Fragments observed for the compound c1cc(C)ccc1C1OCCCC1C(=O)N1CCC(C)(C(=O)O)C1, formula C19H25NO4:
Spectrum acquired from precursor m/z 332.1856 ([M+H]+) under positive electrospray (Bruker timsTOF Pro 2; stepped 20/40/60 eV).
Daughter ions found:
(84.082, 33) (C5H10N+);
(128.071, 43) (C6H10NO2+);
(130.087, 25) (C6H12NO2+);
(131.087, 29) (C10H11+);
(156.066, 46) (C7H10NO3+);
(159.082, 32) (C11H11O+);
(203.107, 25) (C13H15O2+);
(332.187, 100) (C19H26NO4+)
Ion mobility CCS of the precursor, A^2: 180.7
